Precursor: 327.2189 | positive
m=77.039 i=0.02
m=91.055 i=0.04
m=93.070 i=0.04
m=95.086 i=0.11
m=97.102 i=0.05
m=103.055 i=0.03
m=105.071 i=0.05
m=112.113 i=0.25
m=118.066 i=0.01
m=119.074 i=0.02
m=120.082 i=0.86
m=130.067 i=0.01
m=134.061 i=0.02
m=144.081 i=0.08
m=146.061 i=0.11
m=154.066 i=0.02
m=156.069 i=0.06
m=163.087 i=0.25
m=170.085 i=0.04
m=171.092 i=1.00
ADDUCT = [M+H]+
NEUTRAL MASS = 326.2107
CANDIDATE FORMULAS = C19H26N4O (+2.9 ppm), C12H23FN10 (+7.7 ppm), C16H32F2O2S (+7.7 ppm); 19 CHNOPSFCl formulas within 10 ppm
FORMULA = C19H26N4O
FRAGMENTS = 171.092 C11H11N2+; 163.087 C9H11N2O+; 146.061 C9H8NO+; 120.082 C8H10N+; 112.113 C7H14N+
SMILES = CC1(C)CCCC1NC(=O)NCc1cccc(Cn2cccn2)c1
NAME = 3-(2,2-dimethylcyclopentyl)-1-({3-[(1H-pyrazol-1-yl)methyl]phenyl}methyl)urea
INSTRUMENT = Bruker timsTOF Pro 2
COLLISION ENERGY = 40 eV
CCS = 180.4
